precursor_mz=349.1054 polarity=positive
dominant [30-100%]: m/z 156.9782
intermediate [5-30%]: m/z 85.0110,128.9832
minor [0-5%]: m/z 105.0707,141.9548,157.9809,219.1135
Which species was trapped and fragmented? [M+H]+. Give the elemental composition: C17H20N2O2S2. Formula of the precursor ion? C17H21N2O2S2+. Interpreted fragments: 156.9782 C6H5OS2+; 128.9832 C5H5S2+; 85.0110 C4H5S+. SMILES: C(=O)(Nc1cccc(NC(=O)c2sccc2SC)c1)C(C)(C)C. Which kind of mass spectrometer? Bruker timsTOF Pro 2. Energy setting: 40 eV.
